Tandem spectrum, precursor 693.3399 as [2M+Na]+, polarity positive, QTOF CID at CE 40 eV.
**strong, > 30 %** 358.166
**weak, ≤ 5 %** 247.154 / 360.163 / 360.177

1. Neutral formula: C16H22FN5O2
2. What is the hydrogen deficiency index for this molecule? 8
3. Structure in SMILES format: n1c(CC2CCCCC2NC(=O)c2cc(F)c[nH]2)n(C)c(=O)n1C
